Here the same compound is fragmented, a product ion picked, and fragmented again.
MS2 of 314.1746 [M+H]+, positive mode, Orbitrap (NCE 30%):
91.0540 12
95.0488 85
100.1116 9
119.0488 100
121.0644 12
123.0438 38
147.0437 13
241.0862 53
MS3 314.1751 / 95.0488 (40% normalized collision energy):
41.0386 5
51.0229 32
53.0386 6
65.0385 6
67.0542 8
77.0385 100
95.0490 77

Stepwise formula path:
C19H24NO3+, minus C13H17NO2 gives C6H7O+
1. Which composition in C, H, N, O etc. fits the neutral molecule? C19H23NO3
2. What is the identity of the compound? N,N-diethyl-2-(2-phenoxyethoxy)benzamide
3. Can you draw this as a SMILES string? CCN(CC)C(=O)c1ccccc1OCCOc1ccccc1
